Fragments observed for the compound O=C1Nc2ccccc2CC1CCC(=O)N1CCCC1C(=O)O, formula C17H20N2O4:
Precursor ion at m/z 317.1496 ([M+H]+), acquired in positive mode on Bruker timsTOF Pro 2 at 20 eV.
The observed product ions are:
FAINT: 87.0118, 129.1667
MODERATE: 158.0602, 202.0927
INTENSE: 202.0844
